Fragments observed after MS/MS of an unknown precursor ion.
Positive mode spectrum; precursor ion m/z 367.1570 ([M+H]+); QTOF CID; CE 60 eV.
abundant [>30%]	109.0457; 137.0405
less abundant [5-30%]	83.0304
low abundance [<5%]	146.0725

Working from [M+H]+: M = 367.1570 - 1.0073 = 366.1497 Da.
Accurate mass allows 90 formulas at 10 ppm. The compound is C20H19FN4O2 (+1.4 ppm, 13 rings plus double bonds).
Candidate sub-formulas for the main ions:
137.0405 C8H6FO+, loss of C12H14N4O
109.0457 C7H6F+, loss of C13H14N4O2; fluorobenzyl
Compound: Cc1c(F)cccc1C(=O)N1CCOCC1c1ncnn1-c1ccccc1; Formula: C20H19FN4O2
